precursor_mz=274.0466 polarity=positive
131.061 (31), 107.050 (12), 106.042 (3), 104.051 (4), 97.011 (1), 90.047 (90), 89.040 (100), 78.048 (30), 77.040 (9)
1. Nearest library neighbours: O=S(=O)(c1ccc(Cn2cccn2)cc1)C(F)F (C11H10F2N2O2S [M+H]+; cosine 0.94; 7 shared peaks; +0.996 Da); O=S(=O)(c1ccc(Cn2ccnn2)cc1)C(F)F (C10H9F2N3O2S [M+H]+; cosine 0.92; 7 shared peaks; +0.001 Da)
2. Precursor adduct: [M+H]+
3. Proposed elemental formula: C10H9F2N3O2S
4. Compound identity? 1-[(4-difluoromethanesulfonylphenyl)methyl]-1H-1,2,4-triazole
5. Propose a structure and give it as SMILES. O=S(=O)(c1ccc(Cn2cncn2)cc1)C(F)F
6. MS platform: Bruker timsTOF Pro 2
7. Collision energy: 60 eV
8. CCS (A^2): 164.7
